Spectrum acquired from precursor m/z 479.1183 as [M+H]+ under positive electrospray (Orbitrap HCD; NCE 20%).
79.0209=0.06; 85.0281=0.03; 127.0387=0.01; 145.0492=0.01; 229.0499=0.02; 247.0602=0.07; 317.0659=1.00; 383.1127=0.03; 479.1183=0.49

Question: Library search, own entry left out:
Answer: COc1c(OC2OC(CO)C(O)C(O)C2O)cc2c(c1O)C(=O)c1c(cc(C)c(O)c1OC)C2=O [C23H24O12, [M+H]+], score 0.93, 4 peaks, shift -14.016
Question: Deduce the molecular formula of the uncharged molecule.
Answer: C22H22O12
Question: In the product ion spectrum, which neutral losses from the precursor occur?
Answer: C6H10O5 (an anhydrohexose) to 317.0659
Question: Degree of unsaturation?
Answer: 12
Question: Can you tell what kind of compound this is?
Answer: Flavonoid glycosides
Question: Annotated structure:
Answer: C1(CO)OC(Oc2cc(-c3oc4cc(O)cc(O)c4c(=O)c3OC)ccc2O)C(O)C(O)C1O
